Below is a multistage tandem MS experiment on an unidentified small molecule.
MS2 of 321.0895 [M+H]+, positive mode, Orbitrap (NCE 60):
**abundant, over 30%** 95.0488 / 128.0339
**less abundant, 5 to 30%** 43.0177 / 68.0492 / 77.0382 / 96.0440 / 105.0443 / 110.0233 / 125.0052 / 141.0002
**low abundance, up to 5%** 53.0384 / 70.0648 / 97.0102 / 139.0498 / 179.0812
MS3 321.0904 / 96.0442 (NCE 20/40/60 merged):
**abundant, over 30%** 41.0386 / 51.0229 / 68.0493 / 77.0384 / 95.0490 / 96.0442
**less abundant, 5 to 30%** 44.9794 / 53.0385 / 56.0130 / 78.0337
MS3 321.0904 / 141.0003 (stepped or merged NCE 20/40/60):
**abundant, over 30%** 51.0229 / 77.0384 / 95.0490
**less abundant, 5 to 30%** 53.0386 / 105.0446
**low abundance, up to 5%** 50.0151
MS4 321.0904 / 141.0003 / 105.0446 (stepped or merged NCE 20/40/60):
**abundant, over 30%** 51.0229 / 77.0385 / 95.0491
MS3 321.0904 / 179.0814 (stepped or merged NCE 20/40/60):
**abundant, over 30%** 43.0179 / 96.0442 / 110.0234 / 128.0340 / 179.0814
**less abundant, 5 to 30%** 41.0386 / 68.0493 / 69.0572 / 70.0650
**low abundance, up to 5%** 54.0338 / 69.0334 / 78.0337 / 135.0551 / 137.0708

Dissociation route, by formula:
C15H17N2O4S+, minus C10H11NO3S gives C5H6NO+
C15H17N2O4S+, minus C9H12N2O2 gives C6H5O2S+
C15H17N2O4S+, minus C6H6O2S gives C9H11N2O2+
Q: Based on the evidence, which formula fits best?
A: C15H16N2O4S
Q: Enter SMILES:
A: Cc1cc(C(=O)N2CCC(S(=O)(=O)c3ccccc3)C2)no1
